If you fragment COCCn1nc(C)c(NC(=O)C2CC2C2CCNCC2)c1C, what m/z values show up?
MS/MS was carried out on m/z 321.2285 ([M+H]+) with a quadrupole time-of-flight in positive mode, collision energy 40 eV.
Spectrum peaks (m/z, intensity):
**strong (> 30 %)** 108.082 [C7H10N+], 110.096 [C7H12N+], 152.107 [C9H14NO+], 168.114 [C8H14N3O+], 170.129 [C8H16N3O+], 292.201 [C16H26N3O2+]
**medium (5–30 %)** 81.071 [C6H9+], 82.065 [C5H8N+], 95.086 [C7H11+], 121.075 [C7H9N2+], 123.080 [C8H11O+], 124.076 [C7H10NO+], 124.112 [C8H14N+], 136.088 [C7H10N3+], 138.103 [C7H12N3+], 196.109 [C9H14N3O2+]
CCS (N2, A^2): 185.3
